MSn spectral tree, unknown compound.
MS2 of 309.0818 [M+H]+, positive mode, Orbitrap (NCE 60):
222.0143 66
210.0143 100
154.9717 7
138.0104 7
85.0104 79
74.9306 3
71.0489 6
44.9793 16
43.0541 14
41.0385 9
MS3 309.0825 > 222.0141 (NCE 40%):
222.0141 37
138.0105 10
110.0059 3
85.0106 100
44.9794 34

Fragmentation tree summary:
C15H18ClN2OS+ -(C4H9NO)-> C11H9ClNS+
1. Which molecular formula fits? C15H17ClN2OS
2. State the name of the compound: Azoramide
3. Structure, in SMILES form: CCCC(=O)NCCc1csc(-c2ccc(Cl)cc2)n1
